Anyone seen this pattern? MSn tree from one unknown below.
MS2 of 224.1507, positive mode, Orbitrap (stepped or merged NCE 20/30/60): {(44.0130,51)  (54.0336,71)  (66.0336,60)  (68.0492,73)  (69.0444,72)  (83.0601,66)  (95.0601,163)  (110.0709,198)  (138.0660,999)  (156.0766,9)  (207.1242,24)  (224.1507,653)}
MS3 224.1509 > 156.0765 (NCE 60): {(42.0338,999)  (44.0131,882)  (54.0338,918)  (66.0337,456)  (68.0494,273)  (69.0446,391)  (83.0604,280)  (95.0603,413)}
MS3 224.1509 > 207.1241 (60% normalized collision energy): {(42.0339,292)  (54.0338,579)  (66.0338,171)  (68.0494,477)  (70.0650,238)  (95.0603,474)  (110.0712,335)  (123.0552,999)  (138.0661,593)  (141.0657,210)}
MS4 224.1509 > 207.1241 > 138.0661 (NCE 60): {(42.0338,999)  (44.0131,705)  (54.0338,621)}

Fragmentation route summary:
C10H18N5O+ -(H3N)-> C10H15N4O+ -(C4H7N)-> C6H8N3O+
1. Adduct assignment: [M+H]+
2. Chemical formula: C10H17N5O
3. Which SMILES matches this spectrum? Cn1cc(CN2CCC(N)C2)c(C(N)=O)n1
